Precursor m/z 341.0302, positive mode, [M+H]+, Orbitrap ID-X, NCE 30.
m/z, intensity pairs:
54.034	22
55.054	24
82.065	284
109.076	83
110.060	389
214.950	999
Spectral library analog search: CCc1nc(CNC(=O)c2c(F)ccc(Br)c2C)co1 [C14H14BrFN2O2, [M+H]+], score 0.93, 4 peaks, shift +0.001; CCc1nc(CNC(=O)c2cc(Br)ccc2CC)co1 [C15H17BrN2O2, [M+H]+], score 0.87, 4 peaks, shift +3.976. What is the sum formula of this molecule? C14H14BrFN2O2. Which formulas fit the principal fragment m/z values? 214.950 C8H5BrFO+; 110.060 C6H8NO+; 82.065 C5H8N+. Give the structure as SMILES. CCc1nc(CNC(=O)c2cc(F)cc(Br)c2C)co1.
